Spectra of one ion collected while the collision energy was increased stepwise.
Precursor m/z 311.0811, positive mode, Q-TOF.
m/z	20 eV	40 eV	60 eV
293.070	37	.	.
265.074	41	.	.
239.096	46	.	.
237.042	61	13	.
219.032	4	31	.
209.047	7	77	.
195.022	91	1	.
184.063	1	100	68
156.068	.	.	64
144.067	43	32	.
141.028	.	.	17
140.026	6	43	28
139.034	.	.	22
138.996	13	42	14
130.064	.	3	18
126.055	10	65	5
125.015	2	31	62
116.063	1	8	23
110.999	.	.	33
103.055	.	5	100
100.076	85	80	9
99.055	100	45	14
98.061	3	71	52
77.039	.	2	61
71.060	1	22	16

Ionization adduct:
[M+H]+
Q: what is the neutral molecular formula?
C14H15ClN2O4
Chemical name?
3-[2-(2-chlorophenyl)-3-oxopiperazin-1-yl]-2-methyl-3-oxopropanoic acid
What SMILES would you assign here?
CC(C(=O)O)C(=O)N1CCNC(=O)C1c1ccccc1Cl
